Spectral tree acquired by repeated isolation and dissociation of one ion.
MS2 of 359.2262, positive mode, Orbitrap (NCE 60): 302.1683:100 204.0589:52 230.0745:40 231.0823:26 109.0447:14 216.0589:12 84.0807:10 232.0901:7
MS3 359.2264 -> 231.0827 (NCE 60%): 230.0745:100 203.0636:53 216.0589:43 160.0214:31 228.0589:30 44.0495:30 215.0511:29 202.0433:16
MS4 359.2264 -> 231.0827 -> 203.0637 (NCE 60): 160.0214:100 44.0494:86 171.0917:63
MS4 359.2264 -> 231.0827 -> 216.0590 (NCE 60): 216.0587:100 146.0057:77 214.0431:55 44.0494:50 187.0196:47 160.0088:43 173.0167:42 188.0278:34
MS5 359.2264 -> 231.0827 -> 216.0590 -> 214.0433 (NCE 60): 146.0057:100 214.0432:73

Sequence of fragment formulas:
C20H31N4S+ -(C8H18N)-> C12H13N3S+ -(CH2N)-> C11H11N2S+
C20H31N4S+ -(C8H18N)-> C12H13N3S+ -(CH3)-> C11H10N3S+ -(H2)-> C11H8N3S+
Adduct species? [M+H]+. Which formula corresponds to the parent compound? C20H30N4S. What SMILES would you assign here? CCC(C)(C)C1CCc2sc3ncnc(N4CCN(C)CC4)c3c2C1.
